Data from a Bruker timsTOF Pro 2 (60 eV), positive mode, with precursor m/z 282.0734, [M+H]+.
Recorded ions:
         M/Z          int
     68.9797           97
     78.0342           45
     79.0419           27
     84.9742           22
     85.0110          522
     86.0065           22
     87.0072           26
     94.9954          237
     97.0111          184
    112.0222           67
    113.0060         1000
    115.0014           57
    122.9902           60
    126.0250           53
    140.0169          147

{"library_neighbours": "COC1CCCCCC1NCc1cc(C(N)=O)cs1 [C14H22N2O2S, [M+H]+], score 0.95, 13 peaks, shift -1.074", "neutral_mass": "281.0657", "candidate_formulas": "C9H16NO7P (-1.1 ppm), C12H15N3OS2 (+1.7 ppm), C9H13F6NS (-4.1 ppm), C8H15N3O6S (-7.2 ppm), C12H9F6N (+7.8 ppm); 43 CHNOPSFCl formulas within 10 ppm", "formula": "C12H15N3OS2", "smiles": "CCCc1cnc(NCc2cc(C(N)=O)cs2)s1"}
